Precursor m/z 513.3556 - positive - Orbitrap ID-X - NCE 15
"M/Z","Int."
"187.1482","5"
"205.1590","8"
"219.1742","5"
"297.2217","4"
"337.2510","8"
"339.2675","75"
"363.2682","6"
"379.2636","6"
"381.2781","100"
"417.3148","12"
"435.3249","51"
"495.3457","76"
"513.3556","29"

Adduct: [M+H-H2O]+
Formula: C32H50O6
Fragments: 495.3457 C32H47O4+; 381.2781 C26H37O2+; 339.2675 C24H35O+
Class: Lipids and lipid-like molecules / Prenol lipids
Smiles: CC(=O)OC(C1CC(C)C2=C3CC(O)C4C5(C)CCC(=O)C(C)(C)C5CCC4(C)C3(C)CC2O1)C(C)(C)O
Name: Alisol F 24-acetate
Reported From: Phellodendron amurense
